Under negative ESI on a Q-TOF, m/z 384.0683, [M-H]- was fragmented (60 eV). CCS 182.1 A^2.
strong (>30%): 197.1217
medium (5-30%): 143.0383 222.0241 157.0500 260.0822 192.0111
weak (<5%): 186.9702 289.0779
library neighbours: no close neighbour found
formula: C17H20ClNO5S
name: 1-(2-chloro-5-methanesulfonylbenzoyl)-octahydro-1H-indole-2-carboxylic acid
smiles: CS(=O)(=O)c1ccc(Cl)c(C(=O)N2C(C(=O)O)CC3CCCCC32)c1
